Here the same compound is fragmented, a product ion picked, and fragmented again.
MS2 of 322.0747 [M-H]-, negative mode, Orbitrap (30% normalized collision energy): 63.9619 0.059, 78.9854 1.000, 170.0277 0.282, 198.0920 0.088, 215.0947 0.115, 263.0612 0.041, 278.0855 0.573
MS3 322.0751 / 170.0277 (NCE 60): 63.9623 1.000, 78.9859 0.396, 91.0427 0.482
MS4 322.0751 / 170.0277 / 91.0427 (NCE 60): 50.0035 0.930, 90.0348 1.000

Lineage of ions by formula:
C15H16NO5S-, minus C8H8O3 gives C7H8NO2S-, minus CH3O2S gives C6H5N-
FORMULA	C15H17NO5S
SMILES	CS(=O)(=O)c1cc(NC(=O)CC2C=CCC2)cc(C(=O)O)c1
